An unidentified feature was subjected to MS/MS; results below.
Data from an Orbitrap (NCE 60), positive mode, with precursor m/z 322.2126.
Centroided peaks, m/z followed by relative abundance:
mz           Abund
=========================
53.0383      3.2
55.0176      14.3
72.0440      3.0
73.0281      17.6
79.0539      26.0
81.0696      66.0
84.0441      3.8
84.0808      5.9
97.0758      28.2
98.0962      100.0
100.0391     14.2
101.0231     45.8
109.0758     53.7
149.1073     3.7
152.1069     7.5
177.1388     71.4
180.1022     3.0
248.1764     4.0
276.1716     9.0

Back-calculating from [M+H]+, 322.2126 - 1.0073 yields a neutral mass of 321.2053 Da.
With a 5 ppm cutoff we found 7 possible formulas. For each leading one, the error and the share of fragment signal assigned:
C17H27N3O3 +0.3 ppm, 100%
C15H29F2N3S +0.9 ppm, 70%
C11H28N7O2P +3.5 ppm, 74%
Anyone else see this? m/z 101.0231 fits C4H5O3+ from C17H27N3O3 but nothing from C11H28N7O2P.
Highest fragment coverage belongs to C17H27N3O3, which deviates by +0.3 ppm and has RDBE 6.
Main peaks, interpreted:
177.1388 C11H17N2+, loss of C6H11NO3
109.0758 C6H9N2+, loss of C11H19NO3
101.0231 C4H5O3+, loss of C13H23N3
98.0962 C6H12N+, loss of C11H16N2O3
97.0758 C5H9N2+, loss of C12H19NO3
81.0696 C6H9+, loss of C11H19N3O3
79.0539 C6H7+, loss of C11H21N3O3
73.0281 C3H5O2+, loss of C14H23N3O
55.0176 C3H3O+, loss of C14H25N3O2
Parts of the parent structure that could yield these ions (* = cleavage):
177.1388 *CCC(CC*)Cn1nc(C)cc1C
109.0758 *Cn1nc(C)cc1C
101.0231 *OC(=O)CCC(*)=O
98.0962 *CC1CCN(*)CC1
The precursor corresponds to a C17H27N3O3 species with structure CCOC(=O)CCC(=O)N1CCC(Cn2nc(C)cc2C)CC1.
